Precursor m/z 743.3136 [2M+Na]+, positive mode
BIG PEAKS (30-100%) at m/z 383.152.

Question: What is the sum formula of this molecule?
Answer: C18H24N4O2S
Question: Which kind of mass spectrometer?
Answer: Bruker timsTOF Pro 2
Question: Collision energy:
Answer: 20 eV
Question: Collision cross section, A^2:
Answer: 278.4
